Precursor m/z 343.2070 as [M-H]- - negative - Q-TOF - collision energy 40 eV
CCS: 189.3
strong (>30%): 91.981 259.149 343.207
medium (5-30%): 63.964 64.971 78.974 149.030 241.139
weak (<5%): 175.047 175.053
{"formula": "C17H32N2O3S", "smiles": "O=S(=O)(CC1CCOC1)NCC1CCCN1CC1CCCCC1"}
